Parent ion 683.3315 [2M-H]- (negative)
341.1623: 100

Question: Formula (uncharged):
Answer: C18H22N4O3
Question: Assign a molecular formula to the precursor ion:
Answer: C36H43N8O6-
Question: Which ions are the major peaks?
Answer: 341.1623 C18H21N4O3-
Question: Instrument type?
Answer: Bruker timsTOF Pro 2
Question: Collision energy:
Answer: 20 eV
Question: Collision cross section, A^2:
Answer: 253.4
